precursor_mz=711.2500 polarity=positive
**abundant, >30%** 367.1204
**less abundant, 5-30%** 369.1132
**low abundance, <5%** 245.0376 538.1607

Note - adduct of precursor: [2M+Na]+. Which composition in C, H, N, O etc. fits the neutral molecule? C17H20N4O2S. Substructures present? amide, furan, pyrazole, thiazole. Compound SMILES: Cc1ccc(-c2nc(C)c(C(=O)NC(C)c3cnn(C)c3C)s2)o1. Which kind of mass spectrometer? Bruker timsTOF Pro 2. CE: 20/40/60 eV combined. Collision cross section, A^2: 255.6.
